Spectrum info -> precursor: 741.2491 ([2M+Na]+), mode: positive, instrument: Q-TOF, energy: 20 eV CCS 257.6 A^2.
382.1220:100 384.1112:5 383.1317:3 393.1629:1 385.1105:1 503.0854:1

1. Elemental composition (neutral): C18H21N3O3S
